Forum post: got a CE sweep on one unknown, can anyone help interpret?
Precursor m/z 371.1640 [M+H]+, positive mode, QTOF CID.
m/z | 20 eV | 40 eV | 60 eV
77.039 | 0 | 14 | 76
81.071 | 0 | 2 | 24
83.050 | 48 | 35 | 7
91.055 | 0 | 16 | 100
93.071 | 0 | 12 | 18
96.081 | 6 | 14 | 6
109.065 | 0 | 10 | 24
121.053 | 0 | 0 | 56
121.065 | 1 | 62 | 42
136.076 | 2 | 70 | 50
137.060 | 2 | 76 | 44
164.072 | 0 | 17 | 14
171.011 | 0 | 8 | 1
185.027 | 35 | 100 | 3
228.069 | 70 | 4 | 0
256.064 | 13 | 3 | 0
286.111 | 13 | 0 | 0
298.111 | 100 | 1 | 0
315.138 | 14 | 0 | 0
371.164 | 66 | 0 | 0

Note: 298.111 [C14H20NO4S+] is the top peak at low CE, replaced by 91.055 [C7H7+] once the energy is high.
fragments	315.138 C14H23N2O4S+; 298.111 C14H20NO4S+; 286.111 C13H20NO4S+; 256.064 C11H14NO4S+; 228.069 C10H14NO3S+; 185.027 C8H9O3S+; 164.072 C9H10NO2+; 136.076 C8H10NO+
formula	C17H26N2O5S
name	N-[(2-methoxy-5-{methyl[(oxolan-3-yl)methyl]sulfamoyl}phenyl)methyl]propanamide
smiles	C1OCCC1CN(C)S(=O)(=O)c1ccc(OC)c(CNC(=O)CC)c1
